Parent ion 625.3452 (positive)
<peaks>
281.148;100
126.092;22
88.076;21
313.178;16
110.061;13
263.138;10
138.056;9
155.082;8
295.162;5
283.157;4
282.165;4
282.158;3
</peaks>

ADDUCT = [2M+H]+
FORMULA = C15H24N2O5
PRECURSOR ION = C30H49N4O10+
FRAGMENTS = 281.148 C14H21N2O4+, 263.138 C14H19N2O3+, 155.082 C7H11N2O2+, 138.056 C7H8NO2+, 126.092 C7H12NO+, 110.061 C6H8NO+, 88.076 C4H10NO+
SMILES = COCCN1CC(C(=O)NC2CCC(C(=O)O)CC2)CC1=O
INSTRUMENT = Bruker timsTOF Pro 2
COLLISION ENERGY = 60 eV
CCS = 243.2
